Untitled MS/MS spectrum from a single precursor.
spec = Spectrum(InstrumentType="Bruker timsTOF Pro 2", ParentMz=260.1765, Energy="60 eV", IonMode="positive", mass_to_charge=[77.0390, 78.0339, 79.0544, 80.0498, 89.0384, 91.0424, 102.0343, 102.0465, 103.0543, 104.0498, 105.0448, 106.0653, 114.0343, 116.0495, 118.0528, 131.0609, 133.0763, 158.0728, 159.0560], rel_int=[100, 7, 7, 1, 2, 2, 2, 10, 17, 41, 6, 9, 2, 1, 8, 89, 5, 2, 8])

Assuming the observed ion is [M+H]+, M is 260.1765 - 1.0073 = 259.1692 Da.
Got 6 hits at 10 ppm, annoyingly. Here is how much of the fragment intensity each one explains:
C12H22FN3O2 -1.5 ppm, 6%
C15H21N3O +2.9 ppm, 100%
C8H18FN9 +8.9 ppm, 45%
With C15H21N3O, the peak at m/z 159.0560 becomes C9H7N2O+; with C8H18FN9 it stays unassigned.
Most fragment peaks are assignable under C15H21N3O, so it is kept (+2.9 ppm, RDBE 7).
How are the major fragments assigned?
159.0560 C9H7N2O+, loss of C6H15N
131.0609 C8H7N2+, loss of C7H15NO
118.0528 C7H6N2+, loss of C8H16NO
78.0339 C5H4N+, loss of C10H18N2O
77.0390 C6H5+, loss of C9H17N3O; phenyl
Verdict: CCCN(CCC)C(=O)c1ccc2[nH]ncc2c1C (formula C15H21N3O).
